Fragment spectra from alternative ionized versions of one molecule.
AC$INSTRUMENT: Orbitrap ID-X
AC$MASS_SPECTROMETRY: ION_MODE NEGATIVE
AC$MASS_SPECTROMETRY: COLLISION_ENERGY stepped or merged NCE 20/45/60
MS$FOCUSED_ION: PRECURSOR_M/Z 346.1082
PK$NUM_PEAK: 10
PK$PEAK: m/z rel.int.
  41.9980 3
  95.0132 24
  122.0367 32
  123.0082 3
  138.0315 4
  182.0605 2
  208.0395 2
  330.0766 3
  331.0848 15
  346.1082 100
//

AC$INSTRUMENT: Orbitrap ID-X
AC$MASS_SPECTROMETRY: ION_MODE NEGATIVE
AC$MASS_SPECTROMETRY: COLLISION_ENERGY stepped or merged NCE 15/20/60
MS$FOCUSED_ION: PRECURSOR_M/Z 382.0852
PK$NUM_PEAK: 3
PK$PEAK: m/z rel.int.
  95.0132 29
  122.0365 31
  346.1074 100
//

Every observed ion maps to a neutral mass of 347.1155 from 346.1082 as [M-H]-, 347.1158 from 382.0852 as [M+Cl]-.
Question: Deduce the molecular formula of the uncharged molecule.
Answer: C21H17NO4
Question: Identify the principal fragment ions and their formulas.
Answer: from the [M+Cl]- precursor, 346.1074 C21H16NO4-
Question: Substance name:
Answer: N-dibenzofuran-3-yl-3,5-dimethoxybenzamide
Question: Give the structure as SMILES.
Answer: COc1cc(OC)cc(C(=O)Nc2ccc3c(c2)oc2ccccc23)c1
